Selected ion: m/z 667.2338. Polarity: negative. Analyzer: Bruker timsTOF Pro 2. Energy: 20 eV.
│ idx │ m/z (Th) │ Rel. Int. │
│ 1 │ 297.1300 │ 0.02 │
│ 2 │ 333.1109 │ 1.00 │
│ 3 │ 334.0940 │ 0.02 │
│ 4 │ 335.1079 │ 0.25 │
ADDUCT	[2M-H]-
FORMULA	C16H19ClN4O2
PRECURSOR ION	C32H37Cl2N8O4-
